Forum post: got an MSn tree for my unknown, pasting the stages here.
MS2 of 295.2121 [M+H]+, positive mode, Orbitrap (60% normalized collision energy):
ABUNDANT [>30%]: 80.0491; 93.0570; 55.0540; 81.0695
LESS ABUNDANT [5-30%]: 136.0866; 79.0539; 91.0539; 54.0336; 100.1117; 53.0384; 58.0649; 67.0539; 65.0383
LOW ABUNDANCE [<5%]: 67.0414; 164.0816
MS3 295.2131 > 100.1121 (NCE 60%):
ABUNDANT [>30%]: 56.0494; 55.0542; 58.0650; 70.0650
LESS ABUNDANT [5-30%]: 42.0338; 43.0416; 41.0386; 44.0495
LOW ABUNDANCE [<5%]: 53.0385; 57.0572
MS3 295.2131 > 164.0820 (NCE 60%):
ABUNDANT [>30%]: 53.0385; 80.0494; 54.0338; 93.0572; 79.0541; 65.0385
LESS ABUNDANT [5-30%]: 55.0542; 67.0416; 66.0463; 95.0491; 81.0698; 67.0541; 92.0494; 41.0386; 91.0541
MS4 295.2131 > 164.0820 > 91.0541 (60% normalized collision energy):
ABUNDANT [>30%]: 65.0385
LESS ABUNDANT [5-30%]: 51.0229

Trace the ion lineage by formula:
C15H27N4O2+ -(C9H13N3O2)-> C6H14N+
C15H27N4O2+ -(C7H17NO)-> C8H10N3O+
FORMULA: C15H26N4O2
SMILES: CCC(CC)(CNC(=O)C1(Cc2cn[nH]n2)CCC1)OC
NAME: N-(2-ethyl-2-methoxybutyl)-1-[(1H-1,2,3-triazol-5-yl)methyl]cyclobutane-1-carboxamide
